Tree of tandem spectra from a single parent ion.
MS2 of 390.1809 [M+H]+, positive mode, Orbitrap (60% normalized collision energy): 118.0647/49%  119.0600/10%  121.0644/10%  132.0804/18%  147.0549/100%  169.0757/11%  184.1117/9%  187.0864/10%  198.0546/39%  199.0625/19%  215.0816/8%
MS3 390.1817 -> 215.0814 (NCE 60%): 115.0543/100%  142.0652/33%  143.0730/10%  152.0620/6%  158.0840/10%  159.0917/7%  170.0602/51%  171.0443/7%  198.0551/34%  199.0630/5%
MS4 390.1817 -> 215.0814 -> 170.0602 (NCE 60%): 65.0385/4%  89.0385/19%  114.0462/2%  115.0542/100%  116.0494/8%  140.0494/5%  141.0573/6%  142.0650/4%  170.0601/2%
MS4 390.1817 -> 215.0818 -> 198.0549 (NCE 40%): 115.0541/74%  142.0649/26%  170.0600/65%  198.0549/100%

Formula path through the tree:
C23H24N3O3+ -(C11H13NO)-> C12H11N2O2+ -(CH3NO)-> C11H8NO+
C23H24N3O3+ -(C11H13NO)-> C12H11N2O2+ -(H3N)-> C12H8NO2+
formula: C23H23N3O3
smiles: CC(=O)Nc1ccc(NC(=O)c2ccoc2CN2c3ccccc3CC2C)cc1
